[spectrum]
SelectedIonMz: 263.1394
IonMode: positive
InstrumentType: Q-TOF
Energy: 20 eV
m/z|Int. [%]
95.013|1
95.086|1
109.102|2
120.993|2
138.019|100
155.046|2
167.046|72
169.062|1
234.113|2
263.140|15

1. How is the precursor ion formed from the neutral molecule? [M+H-H2O]+
2. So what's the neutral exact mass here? 280.1423
3. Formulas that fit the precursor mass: C14H20N2O4 (+1.4 ppm), C12H25O5P (-4.5 ppm), C13H25ClO4 (-5.2 ppm), C13H23F2O2P (+8.3 ppm); 18 CHNOPSFCl formulas within 10 ppm
4. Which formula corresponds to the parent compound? C14H20N2O4
5. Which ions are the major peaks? 167.046 C7H7N2O3+; 138.019 C6H4NO3+
6. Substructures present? amide, alcohol, furan
7. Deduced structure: O=C(NCC1(O)CCCC1(C)C)c1cc(C(N)=O)co1
